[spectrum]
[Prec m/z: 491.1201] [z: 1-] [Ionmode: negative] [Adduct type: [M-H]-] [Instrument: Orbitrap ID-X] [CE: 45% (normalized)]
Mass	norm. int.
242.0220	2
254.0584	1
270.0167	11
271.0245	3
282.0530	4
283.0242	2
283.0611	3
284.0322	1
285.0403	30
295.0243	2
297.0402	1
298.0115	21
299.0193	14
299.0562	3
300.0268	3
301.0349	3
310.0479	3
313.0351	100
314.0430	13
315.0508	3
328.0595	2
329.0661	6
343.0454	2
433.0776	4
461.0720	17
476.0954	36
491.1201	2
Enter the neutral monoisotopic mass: 492.1268. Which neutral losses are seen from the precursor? CH3 (a methyl radical) to 476.0954. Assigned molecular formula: C23H24O12. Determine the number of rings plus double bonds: 12. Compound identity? 3-(beta-D-Glucopyranosyloxy)-1,7-dihydroxy-2,8-dimethoxy-6-methyl-9,10-anthracenedione. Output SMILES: O=C1c2cc(OC3OC(CO)C(O)C(O)C3O)c(OC)c(O)c2C(=O)c2c1cc(C)c(O)c2OC.
